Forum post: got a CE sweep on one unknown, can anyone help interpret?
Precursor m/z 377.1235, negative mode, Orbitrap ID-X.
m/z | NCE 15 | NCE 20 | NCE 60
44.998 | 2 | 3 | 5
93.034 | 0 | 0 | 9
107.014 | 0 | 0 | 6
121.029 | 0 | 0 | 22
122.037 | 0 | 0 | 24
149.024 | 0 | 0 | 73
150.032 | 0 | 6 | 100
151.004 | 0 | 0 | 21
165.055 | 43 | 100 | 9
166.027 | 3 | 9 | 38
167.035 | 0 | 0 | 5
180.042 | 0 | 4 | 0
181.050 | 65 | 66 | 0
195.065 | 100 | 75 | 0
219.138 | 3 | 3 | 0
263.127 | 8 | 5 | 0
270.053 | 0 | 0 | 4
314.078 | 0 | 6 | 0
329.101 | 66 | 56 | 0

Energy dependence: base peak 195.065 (C10H11O4-) at low CE -> 150.032 (C8H6O3-) at high CE.
Q: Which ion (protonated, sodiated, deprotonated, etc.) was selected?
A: [M-H]-
Q: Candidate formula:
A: C19H22O8
Q: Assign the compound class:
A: Lignans, neolignans and related compounds
Q: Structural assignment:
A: COC(=O)c1ccc(OC(CO)C(O)c2ccc(O)c(OC)c2)c(OC)c1
